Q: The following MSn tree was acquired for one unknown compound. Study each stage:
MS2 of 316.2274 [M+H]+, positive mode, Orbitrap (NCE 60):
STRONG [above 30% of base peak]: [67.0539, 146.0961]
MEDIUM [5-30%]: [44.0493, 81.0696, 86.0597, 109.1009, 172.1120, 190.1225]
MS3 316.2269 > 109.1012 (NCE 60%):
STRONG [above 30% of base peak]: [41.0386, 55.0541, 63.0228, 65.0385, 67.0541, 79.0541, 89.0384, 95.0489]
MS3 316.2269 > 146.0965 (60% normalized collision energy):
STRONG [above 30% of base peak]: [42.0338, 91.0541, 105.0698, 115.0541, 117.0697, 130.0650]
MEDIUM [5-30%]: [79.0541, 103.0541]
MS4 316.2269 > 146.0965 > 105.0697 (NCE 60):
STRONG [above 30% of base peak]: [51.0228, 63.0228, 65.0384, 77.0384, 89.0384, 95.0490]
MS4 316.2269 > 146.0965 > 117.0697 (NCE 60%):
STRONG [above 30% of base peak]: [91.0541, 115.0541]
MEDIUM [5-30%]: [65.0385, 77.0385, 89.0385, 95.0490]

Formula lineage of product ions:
C20H30NO2+ -(C12H17NO2)-> C8H13+
C20H30NO2+ -(C10H18O2)-> C10H12N+ -(C2H3N)-> C8H9+
C20H30NO2+ -(C10H18O2)-> C10H12N+ -(CH3N)-> C9H9+
1. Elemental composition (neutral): C20H29NO2
2. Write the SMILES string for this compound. OC(COCC1CC2CCC1C2)CN1CCc2ccccc2C1
